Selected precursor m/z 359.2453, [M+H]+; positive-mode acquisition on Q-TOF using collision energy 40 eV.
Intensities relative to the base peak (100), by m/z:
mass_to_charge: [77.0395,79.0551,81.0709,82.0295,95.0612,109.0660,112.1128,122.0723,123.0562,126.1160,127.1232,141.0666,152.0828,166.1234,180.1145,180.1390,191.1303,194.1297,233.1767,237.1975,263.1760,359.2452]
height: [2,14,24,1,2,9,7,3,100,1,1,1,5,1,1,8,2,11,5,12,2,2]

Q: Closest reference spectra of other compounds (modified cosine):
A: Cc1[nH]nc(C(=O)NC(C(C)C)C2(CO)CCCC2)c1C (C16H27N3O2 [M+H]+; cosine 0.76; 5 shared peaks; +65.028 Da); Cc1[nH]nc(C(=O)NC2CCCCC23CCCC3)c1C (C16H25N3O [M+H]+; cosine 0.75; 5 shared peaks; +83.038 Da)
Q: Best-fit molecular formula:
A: C20H30N4O2
Q: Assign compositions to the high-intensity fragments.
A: 123.0562 C6H7N2O+, 81.0709 C6H9+, 79.0551 C6H7+
Q: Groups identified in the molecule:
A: amide, imidazole
Q: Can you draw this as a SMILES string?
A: Cc1nc(C(=O)N2CC(C)CN(C(=O)C3(C4CC4)CC3)CC2C)c(C)[nH]1
